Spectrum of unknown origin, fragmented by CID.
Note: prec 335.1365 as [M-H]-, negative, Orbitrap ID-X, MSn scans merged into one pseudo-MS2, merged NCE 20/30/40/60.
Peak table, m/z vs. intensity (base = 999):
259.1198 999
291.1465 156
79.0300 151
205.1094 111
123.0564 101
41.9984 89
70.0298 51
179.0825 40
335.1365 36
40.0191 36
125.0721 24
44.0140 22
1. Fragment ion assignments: 291.1465 C14H19N4O3-; 259.1198 C13H15N4O2-; 205.1094 C10H13N4O-; 123.0564 C6H7N2O-; 79.0300 C4H3N2-
2. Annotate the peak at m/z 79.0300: C4H3N2-
3. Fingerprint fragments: 41.9984 = cyanate
4. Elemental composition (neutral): C15H20N4O5
5. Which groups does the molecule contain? carboxylic acid; amide; methoxy; piperidine
6. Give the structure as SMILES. COCCC(=O)N1CCC(NC(=O)c2cnc(C(=O)O)cn2)CC1
